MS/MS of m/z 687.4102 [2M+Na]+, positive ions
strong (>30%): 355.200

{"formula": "C19H28N2O3", "instrument": "Bruker timsTOF Pro 2", "collision_energy": "20 eV", "ccs": "273.1"}
